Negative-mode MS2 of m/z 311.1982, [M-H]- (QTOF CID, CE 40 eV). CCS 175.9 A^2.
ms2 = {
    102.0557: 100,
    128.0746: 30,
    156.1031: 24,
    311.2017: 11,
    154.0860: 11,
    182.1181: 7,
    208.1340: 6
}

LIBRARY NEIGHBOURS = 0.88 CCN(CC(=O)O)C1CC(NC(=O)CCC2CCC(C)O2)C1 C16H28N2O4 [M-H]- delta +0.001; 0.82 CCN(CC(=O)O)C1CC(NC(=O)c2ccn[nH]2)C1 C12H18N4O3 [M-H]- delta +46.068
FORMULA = C16H28N2O4
PRECURSOR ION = C16H27N2O4-
SMILES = CCN(CC(=O)O)C1CC(NC(=O)CCC2CCCCO2)C1
NAME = 2-[ethyl({3-[3-(oxan-2-yl)propanamido]cyclobutyl})amino]acetic acid
